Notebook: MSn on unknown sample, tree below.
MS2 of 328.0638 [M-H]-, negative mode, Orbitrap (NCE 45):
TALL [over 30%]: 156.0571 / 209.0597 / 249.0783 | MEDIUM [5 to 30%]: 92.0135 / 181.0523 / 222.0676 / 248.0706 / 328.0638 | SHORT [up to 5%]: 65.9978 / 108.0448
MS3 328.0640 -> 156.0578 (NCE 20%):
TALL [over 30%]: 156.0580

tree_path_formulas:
C17H14NO4S- -(C6H6NO3S)-> C11H8O-
Which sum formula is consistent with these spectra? C17H15NO4S. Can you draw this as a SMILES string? COc1ccc2cc(S(=O)(=O)Nc3cccc(O)c3)ccc2c1.
